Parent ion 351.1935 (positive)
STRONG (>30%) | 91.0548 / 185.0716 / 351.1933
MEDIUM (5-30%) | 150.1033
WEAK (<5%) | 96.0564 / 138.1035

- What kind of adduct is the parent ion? [M+H]+
- Monoisotopic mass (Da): 350.1855
- Possible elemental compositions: C19H22N6O (+2.0 ppm), C11H26F4N6S (-3.9 ppm), C18H29F3OS (-8.3 ppm); 42 CHNOPSFCl formulas within 10 ppm
- MolecularFormula: C19H22N6O
- Give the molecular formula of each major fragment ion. 185.0716 C11H9N2O+, 150.1033 C8H12N3+, 138.1035 C7H12N3+, 91.0548 C7H7+
- Tentative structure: C1CCc2nnc(CNC(=O)c3cnn(Cc4ccccc4)c3)n2CC1
- Instrument: Bruker timsTOF Pro 2
- Which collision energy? stepped 20/40/60 eV
- CCS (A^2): 195.4
